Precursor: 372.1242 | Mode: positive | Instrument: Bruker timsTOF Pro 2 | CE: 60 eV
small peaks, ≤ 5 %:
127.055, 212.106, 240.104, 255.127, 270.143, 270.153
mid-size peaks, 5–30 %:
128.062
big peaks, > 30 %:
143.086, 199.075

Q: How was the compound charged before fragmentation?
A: [M+Na]+
Q: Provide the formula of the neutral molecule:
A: C18H23NO4S
Q: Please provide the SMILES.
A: CCc1ccc(-c2ccc(C(=O)N(C)C(C)CS(C)(=O)=O)o2)cc1
Q: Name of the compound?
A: 5-(4-ethylphenyl)-N-(1-methanesulfonylpropan-2-yl)-N-methylfuran-2-carboxamide
